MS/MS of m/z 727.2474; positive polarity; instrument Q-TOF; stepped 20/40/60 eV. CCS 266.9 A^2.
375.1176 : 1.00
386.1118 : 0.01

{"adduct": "[2M+Na]+", "formula": "C17H16N6O3", "fragments": "375.1176 C17H16N6NaO3+", "rdbe": "13"}
